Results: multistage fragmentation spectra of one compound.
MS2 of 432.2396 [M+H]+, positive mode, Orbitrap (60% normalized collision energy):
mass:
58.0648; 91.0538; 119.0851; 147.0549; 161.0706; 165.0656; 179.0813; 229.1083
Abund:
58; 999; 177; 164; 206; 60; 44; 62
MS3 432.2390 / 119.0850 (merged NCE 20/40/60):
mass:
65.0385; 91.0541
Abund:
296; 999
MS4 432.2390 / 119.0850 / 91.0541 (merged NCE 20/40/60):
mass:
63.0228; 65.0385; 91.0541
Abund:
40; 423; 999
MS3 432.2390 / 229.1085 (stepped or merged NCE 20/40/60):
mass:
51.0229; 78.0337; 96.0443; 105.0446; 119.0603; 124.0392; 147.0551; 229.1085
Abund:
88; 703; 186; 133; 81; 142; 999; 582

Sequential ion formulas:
C25H30N5O2+, minus C16H19N5O2 gives C9H11+, minus C2H4 gives C7H7+
C25H30N5O2+, minus C13H17NO gives C12H13N4O+
Question: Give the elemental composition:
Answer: C25H29N5O2
Question: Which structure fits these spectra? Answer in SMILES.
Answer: CCC(C(=O)N1CCCN(c2ncccc2-c2nc(C3CC3)no2)CC1)c1ccccc1
Question: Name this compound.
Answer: 1-{4-[3-(3-CYCLOPROPYL-1,2,4-OXADIAZOL-5-YL)PYRIDIN-2-YL]-1,4-DIAZEPAN-1-YL}-2-PHENYLBUTAN-1-ONE
